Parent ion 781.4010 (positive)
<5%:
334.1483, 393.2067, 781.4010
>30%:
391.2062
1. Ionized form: [2M+H]+
2. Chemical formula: C21H30N2O3S
3. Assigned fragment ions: 334.1483 C18H24NO3S+
4. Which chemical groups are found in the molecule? amide, sulfonamide, benzene ring
5. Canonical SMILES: O=C(NC1CC1)c1ccc(CN(C2CC2)S(=O)(=O)CC2CCCCC2)cc1
6. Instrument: Bruker timsTOF Pro 2
7. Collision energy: 20 eV
8. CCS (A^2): 277.7
